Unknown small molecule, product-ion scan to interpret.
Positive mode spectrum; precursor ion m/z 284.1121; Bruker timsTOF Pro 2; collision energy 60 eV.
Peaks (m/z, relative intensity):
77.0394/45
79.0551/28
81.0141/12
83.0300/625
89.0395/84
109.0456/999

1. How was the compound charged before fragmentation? [M+H-H2O]+
2. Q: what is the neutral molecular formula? C14H20FNO3S
3. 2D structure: Cc1c(F)cccc1S(=O)(=O)N(C)CC1(O)CCCC1
